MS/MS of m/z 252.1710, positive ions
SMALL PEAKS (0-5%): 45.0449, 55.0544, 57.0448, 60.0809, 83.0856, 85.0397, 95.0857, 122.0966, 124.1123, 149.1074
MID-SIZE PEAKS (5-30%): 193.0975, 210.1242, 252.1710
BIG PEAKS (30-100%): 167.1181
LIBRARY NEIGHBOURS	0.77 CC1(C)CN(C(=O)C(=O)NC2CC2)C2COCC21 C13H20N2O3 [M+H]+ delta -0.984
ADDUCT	[M+H]+
CANDIDATE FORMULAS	C13H21N3O2 (+1.4 ppm), C10H22FN3O3 (-3.2 ppm), C8H22ClN7 (+4.8 ppm)
FORMULA	C13H21N3O2
RDBE	5
SMILES	CC(C)NC(=O)Nc1cc(C2(C)CCCC2)on1
INSTRUMENT	Orbitrap ID-X
COLLISION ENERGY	NCE 30%
